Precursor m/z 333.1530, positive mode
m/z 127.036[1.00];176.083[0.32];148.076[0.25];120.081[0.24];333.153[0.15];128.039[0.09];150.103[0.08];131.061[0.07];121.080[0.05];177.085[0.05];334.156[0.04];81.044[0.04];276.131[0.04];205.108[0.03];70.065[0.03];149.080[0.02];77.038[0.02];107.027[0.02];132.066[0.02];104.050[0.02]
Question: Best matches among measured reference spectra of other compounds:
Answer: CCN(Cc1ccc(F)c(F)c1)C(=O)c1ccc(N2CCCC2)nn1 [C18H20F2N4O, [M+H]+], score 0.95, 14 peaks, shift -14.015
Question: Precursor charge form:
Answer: [M+H]+
Question: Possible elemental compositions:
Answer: C14H27F3OS2 (+0.5 ppm), C17H18F2N4O (+2.6 ppm), C15H24O8 (-4.2 ppm), C18H27Cl2F (-5.0 ppm), C10H15F3N10 (+7.2 ppm); 50 CHNOPSFCl formulas within 10 ppm
Question: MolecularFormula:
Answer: C17H18F2N4O
Question: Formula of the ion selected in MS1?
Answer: C17H19F2N4O+
Question: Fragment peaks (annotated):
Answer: 205.108 C10H13N4O+, 176.083 C9H10N3O+, 150.103 C8H12N3+, 148.076 C9H10NO+, 131.061 C8H7N2+, 127.036 C7H5F2+, 120.081 C8H10N+, 81.044 C4H5N2+
Question: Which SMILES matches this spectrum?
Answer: CN(Cc1ccc(F)c(F)c1)C(=O)c1ccc(N2CCCC2)nn1
Question: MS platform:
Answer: Bruker timsTOF Pro 2
Question: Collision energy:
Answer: 40 eV
Question: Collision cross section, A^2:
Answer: 180.9
